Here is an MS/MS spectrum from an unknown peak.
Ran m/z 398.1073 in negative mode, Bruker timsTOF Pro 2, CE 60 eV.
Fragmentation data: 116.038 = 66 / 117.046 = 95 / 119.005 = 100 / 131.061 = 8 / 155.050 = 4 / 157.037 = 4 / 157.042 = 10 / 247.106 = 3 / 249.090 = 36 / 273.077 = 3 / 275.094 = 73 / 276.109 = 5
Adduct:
[M-H]-
Formula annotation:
C19H15F2N5O3
Which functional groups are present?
amide, urea, benzene ring
Enter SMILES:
O=C(Nc1ccc2c(c1)N(C(N)=O)CC2)c1ccc(-c2noc(C(F)F)n2)cc1
Title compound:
6-{4-[5-(difluoromethyl)-1,2,4-oxadiazol-3-yl]benzamido}-2,3-dihydro-1H-indole-1-carboxamide
